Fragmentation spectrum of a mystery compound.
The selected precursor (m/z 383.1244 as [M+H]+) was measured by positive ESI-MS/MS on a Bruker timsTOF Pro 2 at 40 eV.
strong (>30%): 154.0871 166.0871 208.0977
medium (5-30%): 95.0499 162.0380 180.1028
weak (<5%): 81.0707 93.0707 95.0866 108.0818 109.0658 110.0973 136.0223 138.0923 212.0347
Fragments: 208.0977 C11H14NO3+, 110.0973 C7H12N+, 95.0866 C7H11+
Formula: C18H20F2N2O3S
Smiles: O=C(CCN1C(=O)C2CCCCC2C1=O)Nc1ccccc1SC(F)F
